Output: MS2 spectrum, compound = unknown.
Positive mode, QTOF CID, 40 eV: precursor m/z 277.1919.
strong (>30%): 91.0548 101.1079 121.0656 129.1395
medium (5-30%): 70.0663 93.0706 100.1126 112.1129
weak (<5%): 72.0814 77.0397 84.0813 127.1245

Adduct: [M+H]+
Neutral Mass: 276.1838
Precursor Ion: C16H25N2O2+
Fragments: 121.0656 C8H9O+, 101.1079 C5H13N2+, 91.0548 C7H7+
Diagnostic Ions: 91.0548 = benzyl/tropylium, 70.0663 = pyrrolinium (proline/pyrrolidine immonium)
Formula: C16H24N2O2
Rdbe: 6
Groups: amide; methoxy; secondary amine; benzene ring; pyrrolidine
Smiles: CCCN(C(=O)Cc1ccccc1OC)C1CCNC1
